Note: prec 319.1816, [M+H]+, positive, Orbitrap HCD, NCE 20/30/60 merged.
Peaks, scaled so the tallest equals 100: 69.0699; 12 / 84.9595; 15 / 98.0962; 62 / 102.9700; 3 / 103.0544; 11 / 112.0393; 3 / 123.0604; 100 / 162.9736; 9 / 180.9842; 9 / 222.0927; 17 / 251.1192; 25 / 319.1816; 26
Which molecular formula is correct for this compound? C18H23FN2O2. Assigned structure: Cc1cccc(F)c1CNC(=O)C1CC(=O)N(C2CCCC2)C1.
